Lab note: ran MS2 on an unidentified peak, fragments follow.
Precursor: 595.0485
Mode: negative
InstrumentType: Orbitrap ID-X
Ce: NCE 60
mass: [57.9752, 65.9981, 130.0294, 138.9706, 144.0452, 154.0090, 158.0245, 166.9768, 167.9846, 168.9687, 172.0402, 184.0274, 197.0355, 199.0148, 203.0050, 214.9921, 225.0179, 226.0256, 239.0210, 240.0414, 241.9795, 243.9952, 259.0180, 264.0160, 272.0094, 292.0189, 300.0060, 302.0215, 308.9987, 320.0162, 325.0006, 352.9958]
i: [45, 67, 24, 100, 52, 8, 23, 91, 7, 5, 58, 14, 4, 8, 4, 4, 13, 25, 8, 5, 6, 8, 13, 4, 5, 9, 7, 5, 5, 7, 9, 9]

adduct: [M-H]-
neutral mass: 596.0565
precursor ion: C23H12F9N4O3S-
formula: C23H13F9N4O3S
class: Cinnamic acid amides
smiles: c1(NC(=O)C(C#N)=Cc2ccc(OCc3ccc(C(F)(F)F)cc3C(F)(F)F)c(OC)c2)nnc(C(F)(F)F)s1
